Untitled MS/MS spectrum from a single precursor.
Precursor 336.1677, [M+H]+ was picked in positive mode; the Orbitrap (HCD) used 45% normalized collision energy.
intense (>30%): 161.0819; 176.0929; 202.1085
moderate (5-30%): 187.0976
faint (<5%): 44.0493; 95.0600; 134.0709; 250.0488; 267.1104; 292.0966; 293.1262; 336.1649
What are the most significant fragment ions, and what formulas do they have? 202.1085 C10H12N5+, 176.0929 C8H10N5+, 161.0819 C8H9N4+. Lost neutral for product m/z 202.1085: C6H6N4. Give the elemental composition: C16H17N9. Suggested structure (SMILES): Cn1cnc2c(N3CCN(c4ncnc5cc[nH]c45)CC3)ncnc21.
